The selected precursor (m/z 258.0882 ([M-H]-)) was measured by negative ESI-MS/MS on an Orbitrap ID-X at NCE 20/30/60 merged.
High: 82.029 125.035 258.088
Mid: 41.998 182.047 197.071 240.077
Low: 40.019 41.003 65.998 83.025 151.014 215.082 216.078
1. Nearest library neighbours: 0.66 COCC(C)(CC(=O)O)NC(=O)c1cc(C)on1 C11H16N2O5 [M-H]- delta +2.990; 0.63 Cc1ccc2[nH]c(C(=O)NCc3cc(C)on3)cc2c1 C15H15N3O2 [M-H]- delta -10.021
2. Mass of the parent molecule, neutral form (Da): 259.0957
3. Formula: C13H13N3O3
4. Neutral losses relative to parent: H2O (water) to 240.077
5. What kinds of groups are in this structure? ketone, benzene ring, pyrimidine
6. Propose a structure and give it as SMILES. CC(=O)c1c(N)n(Cc2ccccc2)c(=O)[nH]c1=O
